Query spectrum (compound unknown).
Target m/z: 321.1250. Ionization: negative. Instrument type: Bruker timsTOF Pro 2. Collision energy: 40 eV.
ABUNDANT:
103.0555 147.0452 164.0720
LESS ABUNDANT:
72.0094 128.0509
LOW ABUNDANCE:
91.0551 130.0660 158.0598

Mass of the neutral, [M-H]- basis: 321.1250 + 1.0073 = 322.1323 Da
Exam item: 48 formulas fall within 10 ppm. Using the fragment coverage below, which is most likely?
C10H20FN6O3P +1.3 ppm, 100%
C19H18N2O3 +1.7 ppm, 99%
C16H19FN2O4 -1.9 ppm, 99%
C13H19N6O2P +4.9 ppm, 100%
C12H15FN8O2 +6.4 ppm, 100%
Result: C19H18N2O3 (+1.7 ppm, RDBE 12). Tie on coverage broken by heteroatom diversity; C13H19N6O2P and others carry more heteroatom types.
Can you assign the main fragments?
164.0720 C9H10NO2-, loss of C10H7NO
147.0452 C9H7O2-, loss of C10H10N2O
130.0660 C9H8N-, loss of C10H9NO3
128.0509 C9H6N-, loss of C10H11NO3
103.0555 C8H7-, loss of C11H10N2O3
91.0551 C7H7-, loss of C12H10N2O3
72.0094 C2H2NO2-, loss of C17H15NO
Fragment-to-structure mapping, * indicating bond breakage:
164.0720 *NC(Cc1ccccc1)C(=O)O
147.0452 *C(Cc1ccccc1)C(=O)O
130.0660 *Cc1c[nH]c2ccccc12
128.0509 *Cc1c[nH]c2ccccc12
The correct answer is indole-3-acetyl-phenylalanine, C19H18N2O3, SMILES c12ccccc1c(CC(=O)NC(Cc1ccccc1)C(=O)O)c[nH]2.
What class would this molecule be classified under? Organic acids and derivatives > Carboxylic acids and derivatives
